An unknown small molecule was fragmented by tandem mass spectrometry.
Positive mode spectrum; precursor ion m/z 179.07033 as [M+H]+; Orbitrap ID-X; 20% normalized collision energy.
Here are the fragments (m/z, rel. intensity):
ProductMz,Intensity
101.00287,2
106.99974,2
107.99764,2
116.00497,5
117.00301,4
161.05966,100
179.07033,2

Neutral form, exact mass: 178.0630. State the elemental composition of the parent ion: C10H11O3+. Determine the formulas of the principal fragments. 161.05966 C10H9O2+. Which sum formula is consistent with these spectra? C10H10O3. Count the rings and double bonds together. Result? 6. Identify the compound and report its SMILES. Cc1cc2c(c(C(=O)O)c1)OCC2.
